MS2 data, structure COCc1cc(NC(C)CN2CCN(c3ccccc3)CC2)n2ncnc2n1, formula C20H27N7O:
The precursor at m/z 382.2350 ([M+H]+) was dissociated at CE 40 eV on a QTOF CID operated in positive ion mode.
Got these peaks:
+++ (over 30%) at m/z 98.0973	132.0819	160.1011	203.1553.
++ (5 to 30%) at m/z 104.0502	120.0818	188.1319	220.1204.
+ (up to 5%) at m/z 77.0392	84.0810	146.0974	159.0931	162.1157	174.1158.
